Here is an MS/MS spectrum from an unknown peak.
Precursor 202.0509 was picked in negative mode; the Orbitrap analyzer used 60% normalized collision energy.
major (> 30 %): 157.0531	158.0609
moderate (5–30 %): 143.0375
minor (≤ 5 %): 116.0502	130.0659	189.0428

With [M-H]- as the ion type, we get M = 202.0509 + 1.0073 = 203.0582.
Candidate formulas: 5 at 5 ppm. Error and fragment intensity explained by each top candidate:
C11H9NO3 -0.3 ppm, 100%
C9H11F2NS +0.7 ppm, 3%
C5H10N5O2P +4.8 ppm, 4%
A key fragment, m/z 130.0659, matches C9H8N- derived from C11H9NO3 and has no counterpart in C5H10N5O2P.
Formula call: C11H9NO3 | -0.3 ppm | RDBE 8
The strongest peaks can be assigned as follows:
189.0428 C10H7NO3-, loss of CH
158.0609 C10H8NO-, loss of carbon dioxide (CO2)
157.0531 C10H7NO-, loss of CHO2
143.0375 C9H5NO-, loss of C2H3O2
For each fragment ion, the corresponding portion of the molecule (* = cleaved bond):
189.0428 *c1cccc2c(=O)c(C(=O)O)c[nH]c12
158.0609 *c1c[nH]c2c(C)cccc2c1=O
157.0531 *c1c[nH]c2c(C)cccc2c1=O
143.0375 *c1c[nH]c2c(*)cccc2c1=O
The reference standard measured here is 4-hydroxy-8-methylquinoline-3-carboxylic acid, C11H9NO3, Cc1cccc2c(=O)c(C(=O)O)c[nH]c12.
